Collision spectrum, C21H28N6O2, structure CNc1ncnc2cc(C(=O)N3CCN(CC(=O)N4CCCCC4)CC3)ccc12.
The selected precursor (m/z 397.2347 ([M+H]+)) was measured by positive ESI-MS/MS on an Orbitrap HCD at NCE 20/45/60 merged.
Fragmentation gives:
strong (>30%): 186.066 284.151
medium (5-30%): 131.060 158.071 176.082 229.108 397.235
weak (<5%): 98.084
